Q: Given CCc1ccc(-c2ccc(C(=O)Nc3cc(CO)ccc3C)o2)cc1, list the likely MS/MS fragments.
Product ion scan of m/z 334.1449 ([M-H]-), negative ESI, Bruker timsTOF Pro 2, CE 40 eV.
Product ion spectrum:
m/z, Abundance (%)
92.051, 4
118.065, 6
132.046, 100
171.078, 10
Ion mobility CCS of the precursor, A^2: 194.4
